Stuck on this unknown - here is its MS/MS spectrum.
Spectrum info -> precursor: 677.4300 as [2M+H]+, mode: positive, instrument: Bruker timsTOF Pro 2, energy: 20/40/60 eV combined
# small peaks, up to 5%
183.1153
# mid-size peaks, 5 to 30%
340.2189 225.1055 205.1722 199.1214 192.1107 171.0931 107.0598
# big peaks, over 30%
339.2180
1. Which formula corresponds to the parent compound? C20H26N4O
2. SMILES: CC1CN(Cc2ccccc2)CCCN1C(=O)C1CC1c1c[nH]cn1
